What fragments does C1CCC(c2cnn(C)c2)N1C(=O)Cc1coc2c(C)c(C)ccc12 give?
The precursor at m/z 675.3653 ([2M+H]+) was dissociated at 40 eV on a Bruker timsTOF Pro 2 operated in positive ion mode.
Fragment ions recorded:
70.0655 <48> <C4H8N+>
135.0918 <5> <C8H11N2+>
256.1336 <100> <C16H18NO2+>
338.1874 <71> <C20H24N3O2+>
CCS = 250.2
